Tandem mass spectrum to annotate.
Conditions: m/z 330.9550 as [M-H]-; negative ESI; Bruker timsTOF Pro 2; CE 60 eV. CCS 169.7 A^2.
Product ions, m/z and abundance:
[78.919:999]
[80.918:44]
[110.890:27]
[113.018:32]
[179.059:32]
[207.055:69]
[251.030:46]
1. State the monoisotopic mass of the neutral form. 331.9619
2. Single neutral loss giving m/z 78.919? C14H8N2OS
3. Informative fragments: 78.919 = bromide
4. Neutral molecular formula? C14H9BrN2OS
5. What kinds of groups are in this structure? benzene ring; thiophene; pyrimidine; aryl bromide
6. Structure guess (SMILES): O=c1[nH]c(C=Cc2cc(Br)cs2)nc2ccccc12
7. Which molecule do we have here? 2-[2-(4-bromothiophen-2-yl)ethenyl]-3,4-dihydroquinazolin-4-one
